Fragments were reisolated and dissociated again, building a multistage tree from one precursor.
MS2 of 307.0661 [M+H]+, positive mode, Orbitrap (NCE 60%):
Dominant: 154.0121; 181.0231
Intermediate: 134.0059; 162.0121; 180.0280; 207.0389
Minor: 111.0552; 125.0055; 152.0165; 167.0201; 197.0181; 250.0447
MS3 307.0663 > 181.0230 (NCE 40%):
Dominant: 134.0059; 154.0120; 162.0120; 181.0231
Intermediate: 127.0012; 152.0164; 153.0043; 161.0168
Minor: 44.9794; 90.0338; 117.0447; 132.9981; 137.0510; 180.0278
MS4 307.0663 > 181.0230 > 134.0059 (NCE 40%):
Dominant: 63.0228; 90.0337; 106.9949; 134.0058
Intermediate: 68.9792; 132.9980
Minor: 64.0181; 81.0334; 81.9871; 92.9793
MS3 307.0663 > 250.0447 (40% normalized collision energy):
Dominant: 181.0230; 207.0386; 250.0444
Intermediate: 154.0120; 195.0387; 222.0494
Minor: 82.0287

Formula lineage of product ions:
C13H12FN4O2S+ -(C5H6N2O2)-> C8H6FN2S+ -(CH2FN)-> C7H4NS+
C13H12FN4O2S+ -(C2H3NO)-> C11H9FN3OS+
- Which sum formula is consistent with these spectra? C13H11FN4O2S
- Give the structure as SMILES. O=C1CNC(=O)N1C1CN(c2nc3c(F)cccc3s2)C1
- Proper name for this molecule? 3-[1-(4-Fluoro-1,3-benzothiazol-2-yl)azetidin-3-yl]imidazolidine-2,4-dione
